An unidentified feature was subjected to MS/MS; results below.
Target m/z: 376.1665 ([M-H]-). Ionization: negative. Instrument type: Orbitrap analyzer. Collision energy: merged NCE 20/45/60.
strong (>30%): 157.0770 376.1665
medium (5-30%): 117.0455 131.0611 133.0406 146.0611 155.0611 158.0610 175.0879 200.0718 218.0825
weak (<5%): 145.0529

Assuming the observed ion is [M-H]-, M is 376.1665 + 1.0073 = 377.1738 Da.
The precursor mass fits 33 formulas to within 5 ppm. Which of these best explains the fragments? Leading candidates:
C22H23N3O3 -0.4 ppm, 100%
C17H24ClN7O +1.8 ppm, 97%
C15H23N9OS -2.3 ppm, 100%
C16H24N7O2P +2.3 ppm, 97%
C19H24FN3O4 -3.5 ppm, 100%
Result: C22H23N3O3 (-0.4 ppm, RDBE 13). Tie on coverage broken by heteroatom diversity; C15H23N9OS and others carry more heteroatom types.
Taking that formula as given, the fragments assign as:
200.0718 C12H10NO2-, loss of C10H12N2O
175.0879 C10H11N2O-, loss of C12H11NO2
158.0610 C10H8NO-, loss of C12H14N2O2
157.0770 C10H9N2-, loss of C12H13NO3
155.0611 C10H7N2-, loss of C12H15NO3
146.0611 C9H8NO-, loss of C13H14N2O2
133.0406 C7H5N2O-, loss of C15H17NO2
131.0611 C8H7N2-, loss of C14H15NO3
117.0455 C7H5N2-, loss of C15H17NO3
Bond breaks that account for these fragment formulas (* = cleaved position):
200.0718 *C(=O)CCCc1ccc2c(c1)CC(=O)N2
175.0879 *Nc1ccccc1N1CCCC1=O
146.0611 *Cc1ccc2c(c1)CC(=O)N2
Everything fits O=C1Cc2cc(CCCC(=O)Nc3ccccc3N3CCCC3=O)ccc2N1, a C22H23N3O3 molecule.
